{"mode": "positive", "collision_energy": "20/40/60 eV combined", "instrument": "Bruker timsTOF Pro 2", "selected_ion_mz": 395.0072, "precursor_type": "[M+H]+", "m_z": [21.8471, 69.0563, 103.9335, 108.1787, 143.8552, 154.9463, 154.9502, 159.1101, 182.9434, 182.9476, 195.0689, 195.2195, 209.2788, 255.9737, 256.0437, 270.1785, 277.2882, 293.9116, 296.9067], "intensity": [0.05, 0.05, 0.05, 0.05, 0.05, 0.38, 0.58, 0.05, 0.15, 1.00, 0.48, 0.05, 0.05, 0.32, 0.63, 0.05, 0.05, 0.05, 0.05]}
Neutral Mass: 393.9987
Precursor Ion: C16H16BrN2O3S+
Formula: C16H15BrN2O3S
Smiles: c1ccc(Br)cc1C(=O)Nc1cccc(S(=O)(=O)NC2CC2)c1
Name: 3-bromo-N-[3-(cyclopropylsulfamoyl)phenyl]benzamide
